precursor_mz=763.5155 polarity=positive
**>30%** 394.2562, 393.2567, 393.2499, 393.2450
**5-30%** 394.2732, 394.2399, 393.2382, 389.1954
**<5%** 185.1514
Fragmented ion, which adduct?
[2M+Na]+
Anyone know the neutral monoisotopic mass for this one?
370.2620
Identify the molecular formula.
C23H34N2O2
Ring/double-bond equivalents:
8
Write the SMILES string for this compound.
C1CC(CCc2ccc(C)cc2)CCN1C(=O)CN1CC2CCC(O)C2C1
Instrument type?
Bruker timsTOF Pro 2
CE:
60 eV
Collision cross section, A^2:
288.8
